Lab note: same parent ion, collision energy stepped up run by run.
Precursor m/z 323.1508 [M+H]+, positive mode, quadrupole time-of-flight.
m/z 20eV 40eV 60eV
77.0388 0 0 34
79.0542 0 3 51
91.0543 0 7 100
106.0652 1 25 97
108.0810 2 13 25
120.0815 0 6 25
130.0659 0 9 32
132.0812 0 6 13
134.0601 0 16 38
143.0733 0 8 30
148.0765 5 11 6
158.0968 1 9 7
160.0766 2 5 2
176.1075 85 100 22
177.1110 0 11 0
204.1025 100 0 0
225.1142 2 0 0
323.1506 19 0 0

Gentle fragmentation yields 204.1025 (C12H14NO2+) as the main ion, while stronger fragmentation makes 91.0543 (C7H7+) the main ion.
Anyone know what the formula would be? C18H18N4O2
Top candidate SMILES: N#Cc1cccnc1NCc1cccc(NC(=O)C2CCCO2)c1
Substance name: N-(3-{[(3-cyanopyridin-2-yl)amino]methyl}phenyl)oxolane-2-carboxamide
